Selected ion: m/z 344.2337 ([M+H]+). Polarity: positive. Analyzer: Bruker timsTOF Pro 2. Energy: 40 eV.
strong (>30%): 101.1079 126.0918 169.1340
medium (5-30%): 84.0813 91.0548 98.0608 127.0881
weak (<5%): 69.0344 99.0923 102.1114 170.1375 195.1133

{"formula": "C20H29N3O2", "groups": "amide, urea, benzene ring", "smiles": "CCC(Cc1ccccc1)NC(=O)N1CCCN(C(=O)C2CC2)CC1"}
